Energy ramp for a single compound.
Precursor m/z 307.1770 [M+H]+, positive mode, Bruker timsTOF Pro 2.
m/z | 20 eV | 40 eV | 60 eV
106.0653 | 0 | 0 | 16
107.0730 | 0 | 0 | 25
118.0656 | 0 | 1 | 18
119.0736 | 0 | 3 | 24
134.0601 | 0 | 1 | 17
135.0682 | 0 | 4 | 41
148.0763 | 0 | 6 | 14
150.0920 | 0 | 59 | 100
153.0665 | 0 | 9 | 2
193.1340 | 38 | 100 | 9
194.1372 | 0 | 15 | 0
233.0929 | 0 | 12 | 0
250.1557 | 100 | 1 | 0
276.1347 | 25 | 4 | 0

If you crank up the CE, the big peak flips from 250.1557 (C13H20N3O2+) to 150.0920 (C9H12NO+).
formula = C15H22N4O3
smiles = CNC(=O)NCC(=O)N1CCN(c2cccc(OC)c2)CC1
name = 1-{2-[4-(3-methoxyphenyl)piperazin-1-yl]-2-oxoethyl}-3-methylurea
